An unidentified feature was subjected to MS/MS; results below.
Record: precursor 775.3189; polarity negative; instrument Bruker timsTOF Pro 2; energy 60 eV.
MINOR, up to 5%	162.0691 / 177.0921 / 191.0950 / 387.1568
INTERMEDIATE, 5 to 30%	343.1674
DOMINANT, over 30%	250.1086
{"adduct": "[2M-H]-", "formula": "C20H24N2O6", "smiles": "O=C(Cc1c(C)noc1C)N1CCc2cc(OC)c(OC)cc2C1CC(=O)O"}
